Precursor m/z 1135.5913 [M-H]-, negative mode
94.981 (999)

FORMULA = C55H92O24
INSTRUMENT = Orbitrap ID-X
COLLISION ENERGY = NCE 30
